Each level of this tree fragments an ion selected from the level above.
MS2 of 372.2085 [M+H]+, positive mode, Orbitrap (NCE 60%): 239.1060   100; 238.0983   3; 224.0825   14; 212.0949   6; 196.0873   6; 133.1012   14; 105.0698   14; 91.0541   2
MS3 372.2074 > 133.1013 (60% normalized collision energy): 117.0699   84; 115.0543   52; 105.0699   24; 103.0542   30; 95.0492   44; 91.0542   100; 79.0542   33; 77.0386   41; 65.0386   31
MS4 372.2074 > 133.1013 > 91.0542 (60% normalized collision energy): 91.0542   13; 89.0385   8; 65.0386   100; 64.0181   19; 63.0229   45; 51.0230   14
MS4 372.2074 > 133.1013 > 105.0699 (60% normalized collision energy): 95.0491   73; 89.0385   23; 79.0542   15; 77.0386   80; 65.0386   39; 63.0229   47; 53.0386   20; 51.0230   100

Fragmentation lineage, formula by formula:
C24H26N3O+ -(C14H13N3O)-> C10H13+ -(C3H6)-> C7H7+
C24H26N3O+ -(C14H13N3O)-> C10H13+ -(C2H4)-> C8H9+
Molecular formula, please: C24H25N3O
Superclass/class: Organoheterocyclic compounds > Benzimidazoles > Phenylbenzimidazoles
Suggested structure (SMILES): COc1ccc(-n2cnc3cc(NCc4ccc(C(C)C)cc4)ccc32)cc1
